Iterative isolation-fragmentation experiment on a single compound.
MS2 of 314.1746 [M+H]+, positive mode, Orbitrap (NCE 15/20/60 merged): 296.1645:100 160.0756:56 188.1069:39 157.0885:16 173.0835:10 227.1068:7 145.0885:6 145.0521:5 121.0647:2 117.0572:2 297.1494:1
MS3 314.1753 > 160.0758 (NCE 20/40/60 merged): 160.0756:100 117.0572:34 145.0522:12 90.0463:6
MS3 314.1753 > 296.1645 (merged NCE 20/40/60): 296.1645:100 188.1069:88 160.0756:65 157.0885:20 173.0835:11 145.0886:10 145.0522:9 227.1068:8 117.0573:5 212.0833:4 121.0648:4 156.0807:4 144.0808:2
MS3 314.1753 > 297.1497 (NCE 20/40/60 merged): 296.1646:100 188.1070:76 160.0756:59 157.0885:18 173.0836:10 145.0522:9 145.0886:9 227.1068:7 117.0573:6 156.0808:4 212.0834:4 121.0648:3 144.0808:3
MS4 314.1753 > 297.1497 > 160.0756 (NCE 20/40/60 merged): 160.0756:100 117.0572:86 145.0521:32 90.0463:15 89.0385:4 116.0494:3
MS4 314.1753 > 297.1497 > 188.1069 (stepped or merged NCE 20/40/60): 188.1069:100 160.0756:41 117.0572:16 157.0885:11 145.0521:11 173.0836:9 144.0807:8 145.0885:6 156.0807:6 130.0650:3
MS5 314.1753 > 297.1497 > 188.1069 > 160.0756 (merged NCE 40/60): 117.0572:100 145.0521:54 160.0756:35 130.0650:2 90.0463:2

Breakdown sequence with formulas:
C19H24NO3+ -(C9H14O2)-> C10H10NO+
C19H24NO3+ -(H2O)-> C19H22NO2+
C19H24NO3+ -(H3N)-> C19H21O3+
1. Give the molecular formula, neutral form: C19H23NO3
2. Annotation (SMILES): COc1ccc(C(O)(c2ccc(OC)cc2)C2CCCN2)cc1
